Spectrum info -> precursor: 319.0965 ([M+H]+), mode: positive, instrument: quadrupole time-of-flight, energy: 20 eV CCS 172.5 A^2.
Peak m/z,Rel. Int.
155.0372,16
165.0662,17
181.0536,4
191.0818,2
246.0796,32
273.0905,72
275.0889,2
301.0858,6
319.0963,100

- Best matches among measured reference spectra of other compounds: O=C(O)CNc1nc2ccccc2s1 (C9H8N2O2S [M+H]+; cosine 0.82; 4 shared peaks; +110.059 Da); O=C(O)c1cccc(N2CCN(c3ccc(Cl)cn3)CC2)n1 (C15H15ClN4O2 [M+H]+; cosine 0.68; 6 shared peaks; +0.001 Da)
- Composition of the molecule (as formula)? C15H15ClN4O2
- Parent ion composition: C15H16ClN4O2+
- Loss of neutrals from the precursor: CH2O2 (formic acid (or H2O + CO)) to 273.0905
- Any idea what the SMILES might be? O=C(O)c1cccc(N2CCN(c3ncccc3Cl)CC2)n1
- So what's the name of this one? 6-[4-(3-chloropyridin-2-yl)piperazin-1-yl]pyridine-2-carboxylic acid
